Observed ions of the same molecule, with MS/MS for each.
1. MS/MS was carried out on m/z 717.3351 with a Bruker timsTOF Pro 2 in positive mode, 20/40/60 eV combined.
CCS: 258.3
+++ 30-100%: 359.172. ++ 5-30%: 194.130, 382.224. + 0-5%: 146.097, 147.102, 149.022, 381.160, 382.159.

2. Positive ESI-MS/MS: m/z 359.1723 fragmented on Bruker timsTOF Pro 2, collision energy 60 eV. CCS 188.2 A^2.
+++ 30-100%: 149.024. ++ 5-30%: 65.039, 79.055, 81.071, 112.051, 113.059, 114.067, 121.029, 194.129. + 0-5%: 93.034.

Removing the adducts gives 358.1639 from 717.3351 as [2M+H]+; 358.1650 from 359.1723 as [M+H]+.
{"formula": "C18H22N4O4", "fragments": "from the [M+H]+ precursor, 149.024 C8H5O3+; 121.029 C7H5O2+; 112.051 C4H6N3O+; 81.071 C6H9+; 65.039 C5H5+", "smiles": "Cn1c(CC2CCCCC2NC(=O)c2cccc3c2OCO3)n[nH]c1=O"}
